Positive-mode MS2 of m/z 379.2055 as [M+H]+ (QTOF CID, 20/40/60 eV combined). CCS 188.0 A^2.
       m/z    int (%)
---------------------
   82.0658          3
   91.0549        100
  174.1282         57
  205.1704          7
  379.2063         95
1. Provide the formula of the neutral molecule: C20H30N2O3S
2. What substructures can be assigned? amide, tertiary amine, benzene ring, piperidine
3. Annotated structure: CN(C(=O)CS(=O)(=O)C1CCCC1)C1CCN(Cc2ccccc2)CC1
4. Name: N-(1-benzylpiperidin-4-yl)-2-(cyclopentanesulfonyl)-N-methylacetamide
